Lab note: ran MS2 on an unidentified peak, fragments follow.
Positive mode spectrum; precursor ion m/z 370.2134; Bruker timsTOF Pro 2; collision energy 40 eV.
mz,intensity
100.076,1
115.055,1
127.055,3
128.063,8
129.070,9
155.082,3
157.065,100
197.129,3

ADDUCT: [M+H]+
FORMULA: C21H27N3O3
GROUPS: tertiary amine; urea; benzene ring; morpholine; pyrrolidine; furan
SMILES: CC1CN(C(=O)NC(c2ccccc2)c2ccco2)CC1N1CCOCC1
